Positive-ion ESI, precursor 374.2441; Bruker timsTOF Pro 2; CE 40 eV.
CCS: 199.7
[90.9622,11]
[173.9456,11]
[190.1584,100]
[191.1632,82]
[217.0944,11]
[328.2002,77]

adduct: [M+H]+
neutral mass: 373.2365
candidate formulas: C21H31N3O3 (+0.8 ppm), C16H32ClN7O (+3.0 ppm), C21H34ClF2N (+5.5 ppm), C19H28FN7 (-5.9 ppm), C17H35N5S2 (+9.2 ppm); 28 CHNOPSFCl formulas within 10 ppm
formula: C21H31N3O3
fragments: 328.2002 C19H26N3O2+
smiles: C1C2CC3(NC(C)=O)CC1CC(C(=O)NCC(c1ccco1)N(C)C)(C2)C3
